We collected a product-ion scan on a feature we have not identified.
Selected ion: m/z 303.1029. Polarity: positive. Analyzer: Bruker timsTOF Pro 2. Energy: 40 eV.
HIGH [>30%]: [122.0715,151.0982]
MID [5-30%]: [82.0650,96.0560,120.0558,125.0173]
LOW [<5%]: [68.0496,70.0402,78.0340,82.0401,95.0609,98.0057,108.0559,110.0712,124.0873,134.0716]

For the [M+H]+ case the neutral comes to 303.1029 - 1.0073 = 302.0956 Da.
Elemental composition C13H14N6OS (+2.1 ppm, RDBE 10), picked from 57 formulas within 10 ppm.
The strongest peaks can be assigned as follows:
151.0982 C7H11N4+, loss of C6H4N2OS
125.0173 C5H5N2S+, loss of C8H10N4O
124.0873 C6H10N3+, loss of C7H5N3OS
122.0715 C6H8N3+, loss of C7H7N3OS
120.0558 C6H6N3+, loss of C7H9N3OS
96.0560 C4H6N3+, loss of C9H9N3OS
95.0609 C5H7N2+, loss of C8H8N4OS
82.0650 C5H8N+, loss of C8H7N5OS
Assigned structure c1csc(-c2noc(CNC3CCc4ncnn4C3)n2)c1; molecular formula C13H14N6OS.
